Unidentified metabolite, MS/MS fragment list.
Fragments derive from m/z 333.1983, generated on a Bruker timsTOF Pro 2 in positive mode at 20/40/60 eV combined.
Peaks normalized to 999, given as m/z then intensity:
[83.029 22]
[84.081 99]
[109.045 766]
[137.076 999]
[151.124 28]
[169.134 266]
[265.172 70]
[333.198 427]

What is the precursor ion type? [M+H]+. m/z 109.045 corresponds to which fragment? C7H6F+. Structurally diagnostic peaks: 109.045 = fluorobenzyl, 84.081 = tetrahydropyridinium (piperidine type). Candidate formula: C19H25FN2O2. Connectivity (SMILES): CC(C)(C(=O)N1CCC(NC(=O)C2CC2)CC1)c1cccc(F)c1.
